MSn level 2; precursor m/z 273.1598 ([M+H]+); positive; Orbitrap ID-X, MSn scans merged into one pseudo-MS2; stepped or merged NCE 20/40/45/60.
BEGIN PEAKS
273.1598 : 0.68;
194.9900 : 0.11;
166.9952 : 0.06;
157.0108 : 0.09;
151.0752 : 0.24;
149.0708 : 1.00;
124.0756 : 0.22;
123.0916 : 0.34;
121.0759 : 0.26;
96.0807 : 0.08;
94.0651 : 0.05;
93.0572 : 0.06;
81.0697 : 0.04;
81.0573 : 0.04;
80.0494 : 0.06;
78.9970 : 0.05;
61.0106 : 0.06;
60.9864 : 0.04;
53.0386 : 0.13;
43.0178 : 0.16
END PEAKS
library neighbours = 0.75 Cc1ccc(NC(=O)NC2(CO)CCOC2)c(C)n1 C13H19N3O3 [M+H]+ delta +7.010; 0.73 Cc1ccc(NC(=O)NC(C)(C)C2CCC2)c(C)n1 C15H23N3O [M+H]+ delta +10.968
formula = C16H20N2O2
fragments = 149.0708 C8H9N2O+, 123.0916 C7H11N2+, 121.0759 C7H9N2+
groups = amide; pyridine; furan
smiles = Cc1ccc(NC(=O)c2cc(C(C)C)oc2C)c(C)n1
